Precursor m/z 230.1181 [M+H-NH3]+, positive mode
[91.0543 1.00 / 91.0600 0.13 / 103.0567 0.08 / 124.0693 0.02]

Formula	C14H18N2O2
Fragments	91.0543 C7H7+
Rdbe	7
Groups	amide, primary amine, benzene ring, piperidine
Smiles	NC1CCN(C(=O)C2Cc3ccccc3O2)CC1
Instrument	Bruker timsTOF Pro 2
Collision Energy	60 eV
Ccs	149.4
